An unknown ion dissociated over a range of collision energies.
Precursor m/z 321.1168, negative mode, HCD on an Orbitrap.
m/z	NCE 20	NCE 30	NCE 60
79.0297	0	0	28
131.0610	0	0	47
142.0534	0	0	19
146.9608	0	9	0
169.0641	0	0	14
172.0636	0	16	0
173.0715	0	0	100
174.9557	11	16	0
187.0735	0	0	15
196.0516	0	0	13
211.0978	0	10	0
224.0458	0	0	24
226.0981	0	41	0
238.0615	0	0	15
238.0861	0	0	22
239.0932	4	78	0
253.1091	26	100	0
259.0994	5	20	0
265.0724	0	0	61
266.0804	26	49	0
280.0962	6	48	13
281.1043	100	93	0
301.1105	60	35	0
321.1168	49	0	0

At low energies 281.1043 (C15H13N4O2-) dominates the spectrum; 173.0715 (C10H9N2O-) does so at high energies.
Adduct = [M-H]-
Fragments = 301.1105 C15H14FN4O2-; 281.1043 C15H13N4O2-; 266.0804 C14H10N4O2-; 265.0724 C14H9N4O2-; 259.0994 C13H12FN4O-; 253.1091 C14H13N4O-; 239.0932 C13H11N4O-; 238.0615 C13H8N3O2-
Formula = C15H16F2N4O2
Smiles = CC(=O)Nc1cc(C(=O)Nc2cnn(C)c2C(F)F)ccc1C
